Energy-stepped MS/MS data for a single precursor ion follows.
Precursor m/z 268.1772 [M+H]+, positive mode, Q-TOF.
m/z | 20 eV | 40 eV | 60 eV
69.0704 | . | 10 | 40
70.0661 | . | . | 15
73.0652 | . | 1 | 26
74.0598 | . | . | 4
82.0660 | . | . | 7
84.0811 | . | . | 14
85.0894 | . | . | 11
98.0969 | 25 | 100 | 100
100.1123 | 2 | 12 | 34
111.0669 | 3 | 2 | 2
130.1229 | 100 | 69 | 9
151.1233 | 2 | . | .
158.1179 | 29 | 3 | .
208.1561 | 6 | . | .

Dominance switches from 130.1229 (C7H16NO+) to 98.0969 (C6H12N+) across the collision energy range.
1. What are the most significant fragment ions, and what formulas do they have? 158.1179 C8H16NO2+; 130.1229 C7H16NO+; 100.1123 C6H14N+; 98.0969 C6H12N+; 85.0894 C5H11N+; 84.0811 C5H10N+; 69.0704 C5H9+
2. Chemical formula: C12H21N5O2
3. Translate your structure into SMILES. COC(=O)C(NCc1nnnn1C1CC1)C(C)(C)C
